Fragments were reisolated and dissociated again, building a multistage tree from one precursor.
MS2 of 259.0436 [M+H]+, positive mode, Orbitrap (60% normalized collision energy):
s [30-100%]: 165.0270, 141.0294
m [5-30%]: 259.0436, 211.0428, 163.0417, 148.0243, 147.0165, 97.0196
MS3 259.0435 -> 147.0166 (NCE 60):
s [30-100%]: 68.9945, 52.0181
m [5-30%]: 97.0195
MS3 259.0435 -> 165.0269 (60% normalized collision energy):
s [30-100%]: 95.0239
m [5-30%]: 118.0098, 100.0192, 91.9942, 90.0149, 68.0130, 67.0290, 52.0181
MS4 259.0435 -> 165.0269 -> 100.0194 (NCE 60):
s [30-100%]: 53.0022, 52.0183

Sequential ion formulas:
C9H6F3N4O2+ -(C4H4N2O2)-> C5H2F3N2+
Which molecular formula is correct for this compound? C9H5F3N4O2. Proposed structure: O=C(O)c1ccn(-c2nccc(C(F)(F)F)n2)n1.
